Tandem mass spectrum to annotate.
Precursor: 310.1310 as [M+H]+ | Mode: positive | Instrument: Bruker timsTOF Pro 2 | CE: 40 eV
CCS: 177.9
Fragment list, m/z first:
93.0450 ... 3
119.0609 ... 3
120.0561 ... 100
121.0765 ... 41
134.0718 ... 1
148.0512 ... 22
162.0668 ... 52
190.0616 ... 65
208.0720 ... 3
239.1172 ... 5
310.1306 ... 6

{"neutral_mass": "309.1226", "formula": "C16H15N5O2", "rdbe": "12", "smiles": "Cc1oc(-c2cnn(C)c2)nc1C(=O)N1CCc2cnccc21"}
